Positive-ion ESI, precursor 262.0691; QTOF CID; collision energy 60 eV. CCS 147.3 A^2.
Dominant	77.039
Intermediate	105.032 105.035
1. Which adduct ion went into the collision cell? [M+H]+
2. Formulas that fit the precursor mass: C6H16FN3O3S2 (+0.4 ppm), C7H16ClNO7 (+1.1 ppm), C11H10F3NO3 (+2.1 ppm), C8H11F4NO4 (-2.3 ppm), C5H11F3N5O2P (+6.0 ppm); 25 CHNOPSFCl formulas within 10 ppm
3. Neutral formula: C11H10F3NO3
4. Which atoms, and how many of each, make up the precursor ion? C11H11F3NO3+
5. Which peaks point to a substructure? 105.032 = benzoyl; 77.039 = phenyl
6. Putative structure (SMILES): O=C(O)CC(NC(=O)c1ccccc1)C(F)(F)F
7. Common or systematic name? 4,4,4-trifluoro-3-(phenylformamido)butanoic acid
